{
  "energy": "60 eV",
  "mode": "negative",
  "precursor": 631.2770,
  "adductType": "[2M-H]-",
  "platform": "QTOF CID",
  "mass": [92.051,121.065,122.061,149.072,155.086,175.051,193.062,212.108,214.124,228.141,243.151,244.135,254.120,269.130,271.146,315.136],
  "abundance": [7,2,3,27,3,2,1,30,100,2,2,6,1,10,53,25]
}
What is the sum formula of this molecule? C17H20N2O4. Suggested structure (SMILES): O=C(O)CNC(=O)c1ccc(NC(=O)CC2=CCCCC2)cc1.
